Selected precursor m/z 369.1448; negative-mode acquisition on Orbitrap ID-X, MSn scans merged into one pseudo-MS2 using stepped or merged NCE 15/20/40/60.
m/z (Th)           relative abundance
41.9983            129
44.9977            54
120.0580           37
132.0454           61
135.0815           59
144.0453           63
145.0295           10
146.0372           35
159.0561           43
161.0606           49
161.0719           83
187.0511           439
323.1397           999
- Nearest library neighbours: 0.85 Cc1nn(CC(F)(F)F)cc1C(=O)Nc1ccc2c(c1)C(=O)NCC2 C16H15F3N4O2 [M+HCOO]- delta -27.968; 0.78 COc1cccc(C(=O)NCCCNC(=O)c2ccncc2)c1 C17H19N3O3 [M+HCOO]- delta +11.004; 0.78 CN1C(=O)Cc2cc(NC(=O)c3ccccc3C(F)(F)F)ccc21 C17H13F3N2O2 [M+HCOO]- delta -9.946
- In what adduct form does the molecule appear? [M+HCOO]-
- what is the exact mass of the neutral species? 324.1474
- What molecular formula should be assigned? C19H20N2O3
- What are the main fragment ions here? 323.1397 C19H19N2O3-; 187.0511 C10H7N2O2-; 161.0719 C9H9N2O-; 161.0606 C10H9O2-; 144.0453 C9H6NO-; 135.0815 C9H11O-; 132.0454 C8H6NO-; 41.9983 CNO-
- What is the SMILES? COc1cc(CC(=O)Nc2cccc3c2CCNC3=O)ccc1C
